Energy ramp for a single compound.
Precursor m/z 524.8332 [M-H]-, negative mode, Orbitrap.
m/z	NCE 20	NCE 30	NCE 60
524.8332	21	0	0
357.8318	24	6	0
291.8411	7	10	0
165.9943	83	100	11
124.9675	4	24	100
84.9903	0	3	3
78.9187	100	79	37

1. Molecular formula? C13H6Br2F6N2O2S
2. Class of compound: Azoles / Thiazoles
3. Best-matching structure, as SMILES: Cc1nc(C(F)(F)F)c(C(=O)Nc2c(Br)cc(OC(F)(F)F)cc2Br)s1
4. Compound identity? Thifluzamide
